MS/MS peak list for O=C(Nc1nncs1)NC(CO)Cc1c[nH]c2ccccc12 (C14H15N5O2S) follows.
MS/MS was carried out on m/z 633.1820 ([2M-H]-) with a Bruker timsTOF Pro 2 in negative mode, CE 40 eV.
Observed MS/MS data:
# mz, height (%), label
99.9967, 16, C2H2N3S-
189.1029, 16, C11H13N2O-
215.0825, 100, C12H11N2O2-
CCS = 227.3
